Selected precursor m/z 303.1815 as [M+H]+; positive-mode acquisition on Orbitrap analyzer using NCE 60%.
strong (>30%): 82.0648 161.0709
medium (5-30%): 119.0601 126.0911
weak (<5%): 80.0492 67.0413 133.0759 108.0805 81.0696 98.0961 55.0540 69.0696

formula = C16H22N4O2
smiles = O=C(CCC1CCNC1)NCCn1c(=O)[nH]c2ccccc21
